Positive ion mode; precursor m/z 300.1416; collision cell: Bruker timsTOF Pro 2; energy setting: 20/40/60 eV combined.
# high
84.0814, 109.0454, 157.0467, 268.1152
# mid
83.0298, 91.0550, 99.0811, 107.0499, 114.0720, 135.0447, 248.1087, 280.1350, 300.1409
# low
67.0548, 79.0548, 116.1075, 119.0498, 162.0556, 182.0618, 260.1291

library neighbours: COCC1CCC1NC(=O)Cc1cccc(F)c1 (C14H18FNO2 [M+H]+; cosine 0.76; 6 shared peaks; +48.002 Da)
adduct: [M+H]+
candidate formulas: C15H19F2NO3 (+3.4 ppm), C12H23F2NO3S (-7.8 ppm), C8H16F3N7O2 (+8.6 ppm); 26 CHNOPSFCl formulas within 10 ppm
formula: C15H19F2NO3
neutral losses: CH4O (methanol) to 268.1152
smiles: COCC1CCC1NC(=O)Cc1ccccc1OC(F)F
